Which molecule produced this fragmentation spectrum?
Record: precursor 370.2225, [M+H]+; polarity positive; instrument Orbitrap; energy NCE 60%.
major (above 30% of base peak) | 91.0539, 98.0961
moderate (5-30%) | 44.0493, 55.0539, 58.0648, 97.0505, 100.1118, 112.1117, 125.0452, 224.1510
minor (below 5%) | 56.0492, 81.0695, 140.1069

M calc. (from [M+H]+): 370.2225 - 1.0073 = 369.2152 Da
Within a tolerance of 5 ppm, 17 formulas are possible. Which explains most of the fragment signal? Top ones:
C15H28ClN9 -1.1 ppm, 98%
C20H35NOS2 -2.1 ppm, 94%
C20H27N5O2 -3.4 ppm, 100%
C20H27N5O2 accounts for m/z 140.1069 as C8H14NO+, something the runner-up C15H28ClN9 cannot do.
Of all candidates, C20H27N5O2 explains the product ions best (-3.4 ppm, RDBE 10).
Fragment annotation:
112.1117 C7H14N+, loss of C13H14N4O2
100.1118 C6H14N+, loss of C14H14N4O2
98.0961 C6H12N+, loss of C14H16N4O2
97.0505 C3H5N4+, loss of C17H23NO2
91.0539 C7H7+, loss of C13H21N5O2; benzyl/tropylium
58.0648 C3H8N+, loss of C17H20N4O2
44.0493 C2H6N+, loss of C18H22N4O2
Structural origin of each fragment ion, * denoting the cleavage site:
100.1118 *N1CCCCCC1
98.0961 *N1CCCCCC1
97.0505 *Cn1cnc(N*)n1
91.0539 *C(*)c1ccccc1
Taken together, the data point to CCC(C(=O)Nc1ncn(CC(=O)N2CCCCCC2)n1)c1ccccc1 (C20H27N5O2).
